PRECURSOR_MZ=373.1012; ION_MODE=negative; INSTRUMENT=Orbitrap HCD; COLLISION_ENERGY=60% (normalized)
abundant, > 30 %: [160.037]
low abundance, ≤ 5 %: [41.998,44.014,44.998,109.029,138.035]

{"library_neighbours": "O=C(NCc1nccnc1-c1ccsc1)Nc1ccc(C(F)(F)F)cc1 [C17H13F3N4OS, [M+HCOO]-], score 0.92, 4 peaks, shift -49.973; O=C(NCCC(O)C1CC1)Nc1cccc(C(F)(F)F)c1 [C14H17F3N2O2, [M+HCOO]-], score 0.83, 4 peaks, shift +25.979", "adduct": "[M+HCOO]-", "neutral_mass": "328.1035", "candidate_formulas": "C13H12N8O3 (-0.7 ppm), C15H15F3N2O3 (-1.5 ppm), C10H13FN8O4 (-4.2 ppm), C12H25ClN2O2S2 (-4.9 ppm); 40 CHNOPSFCl formulas within 5 ppm", "formula": "C15H15F3N2O3", "precursor_ion": "C16H16F3N2O5-", "smiles": "O=C(NCCC(O)c1ccco1)Nc1ccc(C(F)(F)F)cc1"}
